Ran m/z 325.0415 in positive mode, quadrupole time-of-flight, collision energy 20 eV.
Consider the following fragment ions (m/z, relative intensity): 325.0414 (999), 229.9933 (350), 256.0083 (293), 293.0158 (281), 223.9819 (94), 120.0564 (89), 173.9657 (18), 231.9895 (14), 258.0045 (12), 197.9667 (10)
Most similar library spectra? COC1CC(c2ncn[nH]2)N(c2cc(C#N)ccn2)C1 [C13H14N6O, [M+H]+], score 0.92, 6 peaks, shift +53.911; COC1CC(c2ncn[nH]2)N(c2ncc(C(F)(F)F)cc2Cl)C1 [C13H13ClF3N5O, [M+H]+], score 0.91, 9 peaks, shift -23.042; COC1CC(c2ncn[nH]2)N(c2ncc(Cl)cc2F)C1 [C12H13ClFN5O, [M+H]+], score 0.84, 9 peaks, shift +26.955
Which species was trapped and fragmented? [M+H]+
Neutral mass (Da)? 324.0334
Write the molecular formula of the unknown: C11H13BrN6O
What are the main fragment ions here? 293.0158 C10H10BrN6+; 256.0083 C9H11BrN3O+; 229.9933 C7H9BrN3O+; 223.9819 C8H7BrN3+; 120.0564 C6H6N3+
Ring/double-bond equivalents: 8
Structure, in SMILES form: n1cc(Br)cnc1N1CC(OC)CC1c1ncn[nH]1
Annotated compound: 5-bromo-2-[(2S,4R)-4-methoxy-2-(1H-1,2,4-triazol-5-yl)pyrrolidin-1-yl]pyrimidine
